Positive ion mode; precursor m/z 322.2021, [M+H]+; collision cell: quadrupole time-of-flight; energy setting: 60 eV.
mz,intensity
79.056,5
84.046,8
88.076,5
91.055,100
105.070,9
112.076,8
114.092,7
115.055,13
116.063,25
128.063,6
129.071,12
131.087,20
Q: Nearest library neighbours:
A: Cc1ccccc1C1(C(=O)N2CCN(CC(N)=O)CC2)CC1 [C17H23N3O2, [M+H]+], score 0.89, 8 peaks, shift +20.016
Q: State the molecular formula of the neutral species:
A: C18H27NO4
Q: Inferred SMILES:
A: COCC1CN(C(=O)C(C)(O)C(C)c2ccccc2)CC(C)O1
